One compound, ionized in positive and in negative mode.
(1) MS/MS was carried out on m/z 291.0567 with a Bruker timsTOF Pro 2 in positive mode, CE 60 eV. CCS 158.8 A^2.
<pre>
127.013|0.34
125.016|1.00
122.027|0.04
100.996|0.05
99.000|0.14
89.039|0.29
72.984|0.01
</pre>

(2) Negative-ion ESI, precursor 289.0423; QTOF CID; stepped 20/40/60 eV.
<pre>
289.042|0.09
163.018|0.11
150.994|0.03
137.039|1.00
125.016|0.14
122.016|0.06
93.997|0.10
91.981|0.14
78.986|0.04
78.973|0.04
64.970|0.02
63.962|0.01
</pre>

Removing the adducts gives 290.0494 from 291.0567 as [M+H]+, 290.0496 from 289.0423 as [M-H]-.
1. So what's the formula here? C11H15ClN2O3S
2. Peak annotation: from the [M+H]+ precursor, 125.016 C7H6Cl+; 122.027 C3H8NO2S+; 89.039 C7H5+
3. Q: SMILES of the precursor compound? CS(=O)(=O)NCCNC(=O)Cc1ccccc1Cl
